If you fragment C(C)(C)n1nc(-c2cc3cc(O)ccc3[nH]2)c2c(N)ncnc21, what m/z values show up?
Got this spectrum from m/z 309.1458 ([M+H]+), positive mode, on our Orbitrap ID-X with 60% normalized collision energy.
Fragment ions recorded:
strong (>30%): 222.078 [C12H8N5+] 250.072 [C13H8N5O+] 267.100 [C13H11N6O+]
medium (5-30%): 195.054 239.105 [C12H11N6+] 240.088 249.089 [C13H9N6+]
